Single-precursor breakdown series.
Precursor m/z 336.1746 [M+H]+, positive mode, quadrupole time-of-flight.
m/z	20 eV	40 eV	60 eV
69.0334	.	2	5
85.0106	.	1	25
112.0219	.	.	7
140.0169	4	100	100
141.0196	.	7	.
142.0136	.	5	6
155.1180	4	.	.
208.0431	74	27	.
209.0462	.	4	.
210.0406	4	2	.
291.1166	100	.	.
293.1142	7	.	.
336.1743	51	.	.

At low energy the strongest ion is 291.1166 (C15H19N2O2S+), but at high energy 140.0169 (C6H6NOS+) outgrows it.
FRAGMENTS	291.1166 C15H19N2O2S+; 208.0431 C10H10NO2S+; 140.0169 C6H6NOS+
FORMULA	C17H25N3O2S
SMILES	O=C(NCC(C1CC1)N(C)C)c1sc(NC(=O)C2CC2)cc1C
